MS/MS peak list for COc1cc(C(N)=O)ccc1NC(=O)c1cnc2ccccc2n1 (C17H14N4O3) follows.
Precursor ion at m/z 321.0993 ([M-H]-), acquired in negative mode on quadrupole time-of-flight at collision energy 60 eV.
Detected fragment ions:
strong (>30%): 102.035 [C7H4N-] 134.025 [C7H4NO2-] 159.018 [C8H3N2O2-] 177.030 [C8H5N2O3-]
medium (5-30%): 145.039 145.042 [C8H5N2O-] 177.037
weak (<5%): 118.029 [C7H4NO-] 135.082
CCS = 179.5
